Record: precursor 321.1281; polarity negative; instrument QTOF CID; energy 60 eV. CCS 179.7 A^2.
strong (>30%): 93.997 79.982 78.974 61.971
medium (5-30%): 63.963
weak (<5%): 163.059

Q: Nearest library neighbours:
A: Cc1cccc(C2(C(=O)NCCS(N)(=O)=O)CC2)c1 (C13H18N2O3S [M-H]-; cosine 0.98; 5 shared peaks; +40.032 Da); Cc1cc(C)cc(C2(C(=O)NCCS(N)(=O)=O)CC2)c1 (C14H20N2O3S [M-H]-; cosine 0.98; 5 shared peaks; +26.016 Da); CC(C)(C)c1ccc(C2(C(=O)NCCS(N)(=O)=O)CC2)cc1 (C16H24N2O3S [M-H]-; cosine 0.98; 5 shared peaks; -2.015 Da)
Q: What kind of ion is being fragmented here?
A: [M-H]-
Q: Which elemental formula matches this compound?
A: C16H22N2O3S
Q: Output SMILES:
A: Cc1ccccc1C1CC1C(=O)N1CCCC1CS(N)(=O)=O
Q: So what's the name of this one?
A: {1-[2-(2-methylphenyl)cyclopropanecarbonyl]pyrrolidin-2-yl}methanesulfonamide
